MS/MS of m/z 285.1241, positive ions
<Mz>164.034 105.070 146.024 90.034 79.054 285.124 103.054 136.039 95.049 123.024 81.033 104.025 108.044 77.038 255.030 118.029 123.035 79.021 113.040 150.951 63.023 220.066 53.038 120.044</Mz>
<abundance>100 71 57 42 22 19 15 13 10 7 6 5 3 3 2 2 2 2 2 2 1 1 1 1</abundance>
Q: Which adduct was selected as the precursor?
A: [M+H]+
Q: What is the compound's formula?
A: C16H16N2O3
Q: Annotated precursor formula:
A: C16H17N2O3+
Q: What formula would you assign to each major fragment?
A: 164.034 C8H6NO3+, 146.024 C8H4NO2+, 105.070 C8H9+
Q: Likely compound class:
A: Benzoic acids and derivatives
Q: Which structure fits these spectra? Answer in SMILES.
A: O=C(NO)c1cccc(C(=O)NCCc2ccccc2)c1
Q: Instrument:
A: Orbitrap ID-X
Q: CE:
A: merged NCE 20/30/60
